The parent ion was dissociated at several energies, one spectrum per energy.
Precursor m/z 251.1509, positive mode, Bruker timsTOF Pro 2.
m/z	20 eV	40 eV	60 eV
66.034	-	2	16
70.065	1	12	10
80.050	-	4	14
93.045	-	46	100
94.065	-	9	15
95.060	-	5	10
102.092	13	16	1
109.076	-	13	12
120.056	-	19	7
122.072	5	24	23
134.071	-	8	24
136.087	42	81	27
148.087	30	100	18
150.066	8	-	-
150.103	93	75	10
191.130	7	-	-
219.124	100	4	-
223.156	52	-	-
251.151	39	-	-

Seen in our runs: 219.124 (C11H15N4O+) tops the low-energy scan, 93.045 (C5H5N2+) tops the high-energy scan.
Question: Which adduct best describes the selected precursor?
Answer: [M+H]+
Question: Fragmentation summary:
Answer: 223.156 C11H19N4O+; 219.124 C11H15N4O+; 150.103 C8H12N3+; 148.087 C8H10N3+; 136.087 C7H10N3+; 134.071 C7H8N3+; 122.072 C6H8N3+; 120.056 C6H6N3+
Question: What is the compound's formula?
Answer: C12H18N4O2
Question: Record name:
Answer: 1-(2-methoxyethyl)-4-(4-methylpyrimidin-2-yl)piperazin-2-one
Question: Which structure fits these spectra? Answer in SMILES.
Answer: COCCN1CCN(c2nccc(C)n2)CC1=O
